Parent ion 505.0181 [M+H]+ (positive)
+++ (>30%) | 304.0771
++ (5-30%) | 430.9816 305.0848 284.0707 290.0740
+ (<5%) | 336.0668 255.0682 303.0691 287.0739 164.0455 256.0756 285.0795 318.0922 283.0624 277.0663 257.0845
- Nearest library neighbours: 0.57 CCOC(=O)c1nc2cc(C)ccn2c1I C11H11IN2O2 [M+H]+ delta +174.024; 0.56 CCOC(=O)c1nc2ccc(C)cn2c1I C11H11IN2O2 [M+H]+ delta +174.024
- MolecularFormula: C17H15F2IN4O4
- Major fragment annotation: 430.9816 C14H10F2IN4O2+; 305.0848 C14H11F2N4O2+
- Chemotaxonomic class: Pyridopyrimidines / Pyrido2,3-dpyrimidines
- Propose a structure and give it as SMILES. Cn1c(=O)c(F)c(Nc2ccc(I)cc2F)c2c(=O)n(CC(O)CO)cnc21
- Instrument: Orbitrap ID-X
- CE: NCE 60
